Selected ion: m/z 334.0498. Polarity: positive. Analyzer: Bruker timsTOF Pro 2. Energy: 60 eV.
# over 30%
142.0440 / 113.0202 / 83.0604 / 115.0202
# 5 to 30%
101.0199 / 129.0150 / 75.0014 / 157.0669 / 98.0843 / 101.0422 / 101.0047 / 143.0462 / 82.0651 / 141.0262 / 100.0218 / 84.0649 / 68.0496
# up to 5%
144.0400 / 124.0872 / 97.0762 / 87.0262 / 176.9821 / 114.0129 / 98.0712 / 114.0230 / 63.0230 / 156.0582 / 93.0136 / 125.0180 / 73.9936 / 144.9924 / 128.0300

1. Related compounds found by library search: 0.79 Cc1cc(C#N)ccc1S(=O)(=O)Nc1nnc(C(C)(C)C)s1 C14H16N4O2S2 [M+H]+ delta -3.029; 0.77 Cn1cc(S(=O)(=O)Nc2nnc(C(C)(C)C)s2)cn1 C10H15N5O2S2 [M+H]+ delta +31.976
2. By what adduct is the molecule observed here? [M+H]+
3. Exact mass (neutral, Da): 333.0417
4. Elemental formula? C12H13F2N3O2S2
5. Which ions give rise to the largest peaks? 176.9821 C6H3F2O2S+; 93.0136 C6H2F+
6. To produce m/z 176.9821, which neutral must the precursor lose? C6H11N3S
7. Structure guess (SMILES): CC(C)(C)c1nnc(NS(=O)(=O)c2c(F)cccc2F)s1
8. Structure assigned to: N-(5-tert-butyl-1,3,4-thiadiazol-2-yl)-2,6-difluorobenzene-1-sulfonamide
